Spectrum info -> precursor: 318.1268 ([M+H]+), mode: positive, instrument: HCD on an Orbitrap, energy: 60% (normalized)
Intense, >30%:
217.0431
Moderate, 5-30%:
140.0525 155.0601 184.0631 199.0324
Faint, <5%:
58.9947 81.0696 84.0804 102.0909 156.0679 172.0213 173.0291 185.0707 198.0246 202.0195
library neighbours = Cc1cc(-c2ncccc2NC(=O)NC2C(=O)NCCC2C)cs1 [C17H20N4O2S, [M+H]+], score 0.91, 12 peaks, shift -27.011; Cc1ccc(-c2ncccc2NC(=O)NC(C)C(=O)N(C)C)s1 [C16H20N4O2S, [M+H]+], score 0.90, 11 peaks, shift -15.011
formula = C16H19N3O2S
precursor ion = C16H20N3O2S+
rdbe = 9
smiles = Cc1ccc(-c2ncccc2NC(=O)N2CCCC2CO)s1
